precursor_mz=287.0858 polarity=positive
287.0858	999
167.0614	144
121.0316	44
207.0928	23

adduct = [M+H]+
candidate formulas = C10H17F3N2S2 (0.0 ppm), C9H20Cl2N4S (-0.2 ppm), C11H17ClF2O4 (+0.6 ppm), C12H15FN2O3S (-0.8 ppm); 20 CHNOPSFCl formulas within 5 ppm
formula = C12H15FN2O3S
groups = sulfone, benzene ring, aryl fluoride
smiles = CC(CS(C)(=O)=O)N(C)c1nc2c(F)cccc2o1
instrument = Orbitrap ID-X
collision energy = NCE 20
